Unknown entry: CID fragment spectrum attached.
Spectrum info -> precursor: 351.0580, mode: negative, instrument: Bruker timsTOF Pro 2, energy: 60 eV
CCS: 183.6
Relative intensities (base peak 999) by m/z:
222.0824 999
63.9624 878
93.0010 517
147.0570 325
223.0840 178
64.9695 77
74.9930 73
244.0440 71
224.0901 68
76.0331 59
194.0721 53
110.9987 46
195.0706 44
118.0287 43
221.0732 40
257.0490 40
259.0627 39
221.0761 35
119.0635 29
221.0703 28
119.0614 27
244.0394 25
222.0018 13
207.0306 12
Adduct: [M-H]-
Formula: C16H17ClN2O3S
Name: 4-chloro-N-(4-ethanesulfonamido-3-methylphenyl)benzamide
Smiles: CCS(=O)(=O)Nc1ccc(NC(=O)c2ccc(Cl)cc2)cc1C
